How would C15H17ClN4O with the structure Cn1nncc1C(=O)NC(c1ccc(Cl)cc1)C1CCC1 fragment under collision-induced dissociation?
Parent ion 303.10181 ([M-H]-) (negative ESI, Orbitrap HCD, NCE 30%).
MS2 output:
'41.99808': 5 CNO-
'52.01878': 5
'54.03439': 100
'80.05006': 9 C5H6N-
'82.04057': 43 C3H4N3-
'192.02158': 14 C10H7ClNO-
'220.05284': 8 C12H11ClNO-
'303.10010': 7
